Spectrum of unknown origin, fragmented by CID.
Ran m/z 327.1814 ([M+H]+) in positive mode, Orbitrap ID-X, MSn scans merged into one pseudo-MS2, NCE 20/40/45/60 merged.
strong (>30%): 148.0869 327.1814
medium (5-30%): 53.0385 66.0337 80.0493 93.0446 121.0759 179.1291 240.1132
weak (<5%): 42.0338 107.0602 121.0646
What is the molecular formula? C18H22N4O2. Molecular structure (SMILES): c1cc(C)nnc1N1CC(N(C)C(=O)Cc2cccc(OC)c2)C1. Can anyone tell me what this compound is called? 2-(3-methoxyphenyl)-N-methyl-N-[1-(6-methylpyridazin-3-yl)azetidin-3-yl]acetamide.
